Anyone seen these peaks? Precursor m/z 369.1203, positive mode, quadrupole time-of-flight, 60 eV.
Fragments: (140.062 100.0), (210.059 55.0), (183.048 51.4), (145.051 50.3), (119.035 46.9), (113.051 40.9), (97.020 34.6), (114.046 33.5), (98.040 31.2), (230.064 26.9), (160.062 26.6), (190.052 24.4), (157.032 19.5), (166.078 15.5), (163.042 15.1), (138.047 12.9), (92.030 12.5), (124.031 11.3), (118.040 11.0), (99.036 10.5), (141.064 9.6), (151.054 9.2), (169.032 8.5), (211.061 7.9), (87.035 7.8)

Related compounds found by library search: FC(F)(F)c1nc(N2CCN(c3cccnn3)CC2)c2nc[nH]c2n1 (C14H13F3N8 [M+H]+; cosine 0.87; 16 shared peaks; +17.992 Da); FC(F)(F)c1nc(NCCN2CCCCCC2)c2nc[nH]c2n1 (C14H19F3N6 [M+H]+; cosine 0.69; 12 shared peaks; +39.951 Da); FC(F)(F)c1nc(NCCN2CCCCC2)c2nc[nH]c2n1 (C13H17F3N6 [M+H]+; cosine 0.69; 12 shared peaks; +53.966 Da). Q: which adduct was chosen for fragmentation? [M+H]+. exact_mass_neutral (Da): 368.1121. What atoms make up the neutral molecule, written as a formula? C14H12F4N8. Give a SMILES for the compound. Fc1cnc(N2CCN(c3nc(C(F)(F)F)nc4[nH]cnc34)CC2)nc1.
